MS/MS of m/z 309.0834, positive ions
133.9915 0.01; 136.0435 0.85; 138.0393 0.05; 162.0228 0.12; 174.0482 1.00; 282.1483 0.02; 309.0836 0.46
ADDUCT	[M+H]+
NEUTRAL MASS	308.0755
FORMULA	C10H14F2N4O3S
SMILES	N1(C(=O)Nc2cnn(CC(F)F)c2)CCS(=O)(=O)CC1
INSTRUMENT	Bruker timsTOF Pro 2
COLLISION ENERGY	20 eV
CCS	173.4
